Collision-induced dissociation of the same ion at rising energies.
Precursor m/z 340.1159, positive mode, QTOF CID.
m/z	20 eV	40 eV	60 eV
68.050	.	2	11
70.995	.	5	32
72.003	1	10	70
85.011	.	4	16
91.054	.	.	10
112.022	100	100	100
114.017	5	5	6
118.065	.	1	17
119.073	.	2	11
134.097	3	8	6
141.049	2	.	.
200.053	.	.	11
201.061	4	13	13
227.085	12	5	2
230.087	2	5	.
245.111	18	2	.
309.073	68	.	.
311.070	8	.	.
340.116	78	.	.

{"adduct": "[M+H]+", "formula": "C15H21N3O2S2", "smiles": "Cc1csc(CN(C)S(=O)(=O)c2ccc(C)c(N(C)C)c2)n1"}
